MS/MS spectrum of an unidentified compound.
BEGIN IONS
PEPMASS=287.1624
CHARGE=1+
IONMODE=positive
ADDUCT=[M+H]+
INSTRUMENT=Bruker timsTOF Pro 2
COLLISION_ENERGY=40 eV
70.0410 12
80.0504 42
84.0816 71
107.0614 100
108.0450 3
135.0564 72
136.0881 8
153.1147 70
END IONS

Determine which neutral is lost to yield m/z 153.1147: C7H6N2O
What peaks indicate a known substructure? 84.0816 = tetrahydropyridinium (piperidine type)
State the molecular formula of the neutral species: C14H18N6O
Compound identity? 1-(3-cyclopropyl-1H-pyrazole-4-carbonyl)-2-(4H-1,2,4-triazol-3-yl)piperidine
Any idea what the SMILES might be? C1CCN(C(=O)c2c[nH]nc2C2CC2)C(c2nnc[nH]2)C1
